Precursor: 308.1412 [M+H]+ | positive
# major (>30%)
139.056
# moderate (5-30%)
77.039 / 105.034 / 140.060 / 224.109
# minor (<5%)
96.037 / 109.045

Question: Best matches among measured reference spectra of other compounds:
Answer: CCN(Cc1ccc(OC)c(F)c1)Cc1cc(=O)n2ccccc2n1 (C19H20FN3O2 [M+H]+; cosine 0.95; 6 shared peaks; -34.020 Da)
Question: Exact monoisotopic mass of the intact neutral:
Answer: 307.1332
Question: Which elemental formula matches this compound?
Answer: C15H18FN3O3
Question: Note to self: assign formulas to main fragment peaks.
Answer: 224.109 C12H15FNO2+; 139.056 C8H8FO+; 96.037 C6H5F+; 77.039 C6H5+
Question: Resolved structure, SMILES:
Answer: COc1ccc(CN2CC(O)CC2c2nc(C)no2)cc1F
Question: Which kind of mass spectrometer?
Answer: Bruker timsTOF Pro 2
Question: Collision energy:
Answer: stepped 20/40/60 eV
Question: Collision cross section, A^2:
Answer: 169.1
